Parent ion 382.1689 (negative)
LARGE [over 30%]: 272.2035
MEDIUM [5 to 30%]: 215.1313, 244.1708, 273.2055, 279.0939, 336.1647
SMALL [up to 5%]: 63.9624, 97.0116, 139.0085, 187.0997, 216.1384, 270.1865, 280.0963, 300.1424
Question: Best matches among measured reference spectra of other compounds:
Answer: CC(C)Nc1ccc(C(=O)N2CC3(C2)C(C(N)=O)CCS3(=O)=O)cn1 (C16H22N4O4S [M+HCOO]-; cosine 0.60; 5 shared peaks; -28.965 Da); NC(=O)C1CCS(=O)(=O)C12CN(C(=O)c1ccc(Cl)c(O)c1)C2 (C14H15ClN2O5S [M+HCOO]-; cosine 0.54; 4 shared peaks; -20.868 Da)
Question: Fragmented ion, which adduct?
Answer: [M+HCOO]-
Question: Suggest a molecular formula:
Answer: C18H27NO3S
Question: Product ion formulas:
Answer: 336.1647 C18H26NO3S-, 279.0939 C14H17NO3S-, 272.2035 C18H26NO-, 244.1708 C16H22NO-
Question: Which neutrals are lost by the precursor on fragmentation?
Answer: CH2O2 (formic acid from the adduct) to 336.1647
Question: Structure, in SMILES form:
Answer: Cc1cccc(C(NC(=O)C2CCS(=O)(=O)CC2)C(C)(C)C)c1
Question: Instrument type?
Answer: Bruker timsTOF Pro 2
Question: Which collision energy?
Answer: 40 eV
Question: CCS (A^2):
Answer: 194.1
